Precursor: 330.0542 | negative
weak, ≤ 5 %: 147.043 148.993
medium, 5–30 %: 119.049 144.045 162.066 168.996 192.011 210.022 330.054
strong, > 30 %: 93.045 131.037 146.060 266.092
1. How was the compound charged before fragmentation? [M-H]-
2. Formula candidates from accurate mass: C16H6FN7O (-0.9 ppm), C11H17F3NO3PS (-1.2 ppm), C18H9F4NO (-1.7 ppm), C15H13N3O4S (-3.6 ppm); 36 CHNOPSFCl formulas within 5 ppm
3. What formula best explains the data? C15H13N3O4S
4. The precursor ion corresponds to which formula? C15H12N3O4S-
5. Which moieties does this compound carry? amide, sulfonamide, benzene ring, pyridine
6. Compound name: piroxicam
7. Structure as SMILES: CN1C(C(=O)Nc2ccccn2)=C(O)c2ccccc2S1(=O)=O
8. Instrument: Orbitrap ID-X
9. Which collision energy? stepped or merged NCE 20/30/60
